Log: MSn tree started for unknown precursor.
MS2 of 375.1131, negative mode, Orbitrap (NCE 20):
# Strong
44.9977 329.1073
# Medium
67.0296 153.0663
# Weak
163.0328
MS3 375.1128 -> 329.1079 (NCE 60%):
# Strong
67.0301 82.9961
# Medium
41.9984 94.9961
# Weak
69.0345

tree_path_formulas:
C17H19N4O4S- -(CH2O2)-> C16H17N4O2S-
{"adduct": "[M+HCOO]-", "formula": "C16H18N4O2S", "smiles": "Cc1noc(C)c1CC(=O)NCC(c1cccs1)n1cccn1"}
